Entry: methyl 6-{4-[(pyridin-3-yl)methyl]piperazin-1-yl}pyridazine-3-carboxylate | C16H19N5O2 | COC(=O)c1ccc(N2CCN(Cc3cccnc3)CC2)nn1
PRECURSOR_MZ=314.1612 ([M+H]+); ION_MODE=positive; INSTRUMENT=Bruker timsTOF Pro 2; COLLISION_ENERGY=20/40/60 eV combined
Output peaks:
intense	92.0500	282.1358	314.1620
moderate	65.0392	79.0418	83.0609	94.0656	106.0657	119.0607	133.0765	180.0776	206.0927	221.1043	254.1298
Collision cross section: 166.0
